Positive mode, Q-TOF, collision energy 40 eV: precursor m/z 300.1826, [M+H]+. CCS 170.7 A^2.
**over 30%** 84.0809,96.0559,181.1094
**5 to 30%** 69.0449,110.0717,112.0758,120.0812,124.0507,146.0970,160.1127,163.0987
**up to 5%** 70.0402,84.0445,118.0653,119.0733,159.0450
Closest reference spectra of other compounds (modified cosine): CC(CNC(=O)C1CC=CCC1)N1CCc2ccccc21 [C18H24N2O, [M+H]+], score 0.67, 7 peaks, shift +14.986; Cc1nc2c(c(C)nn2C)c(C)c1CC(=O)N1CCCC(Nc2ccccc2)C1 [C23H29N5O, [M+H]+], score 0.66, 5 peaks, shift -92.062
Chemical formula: C16H21N5O
Main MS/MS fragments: 181.1094 C8H13N4O+, 163.0987 C8H11N4+, 124.0507 C5H6N3O+, 120.0812 C8H10N+, 112.0758 C6H10NO+, 96.0559 C4H6N3+, 84.0809 C5H10N+, 69.0449 C3H5N2+
Elucidated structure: CC(CNC(=O)C(C)n1cncn1)N1CCc2ccccc21
What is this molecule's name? N-[2-(2,3-dihydro-1H-indol-1-yl)propyl]-2-(1H-1,2,4-triazol-1-yl)propanamide
